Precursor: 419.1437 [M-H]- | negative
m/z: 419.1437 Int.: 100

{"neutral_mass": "420.1508", "candidate_formulas": "C24H24N2O3S (+0.5 ppm), C17H28ClF3O6 (-4.0 ppm), C20H23F2N4O2P (-4.0 ppm), C15H24N4O10 (+4.1 ppm); 93 CHNOPSFCl formulas within 5 ppm", "formula": "C24H24N2O3S", "instrument": "Orbitrap ID-X", "collision_energy": "20% (normalized)"}
